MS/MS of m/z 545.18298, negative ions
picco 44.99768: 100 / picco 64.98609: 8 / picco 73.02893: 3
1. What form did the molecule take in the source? [M+HCOO]-
2. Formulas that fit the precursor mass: C21H37ClO9S (+0.2 ppm), C25H31F3O5S (+0.7 ppm), C28H31ClF2N2S (-3.4 ppm), C24H35ClFN2O2PS (+3.7 ppm); 184 CHNOPSFCl formulas within 5 ppm
3. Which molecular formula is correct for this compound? C25H31F3O5S
4. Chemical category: Lipids and lipid-like molecules > Steroids and steroid derivatives > Steroid esters
5. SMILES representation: OC1CC2(C)C(CC(C)C2(OC(=O)CC)C(=O)SCF)C2CC(F)C3=CC(=O)C=CC3(C)C12F
6. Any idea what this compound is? Fluticasone propionate
7. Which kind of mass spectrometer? Orbitrap ID-X
8. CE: 60% (normalized)
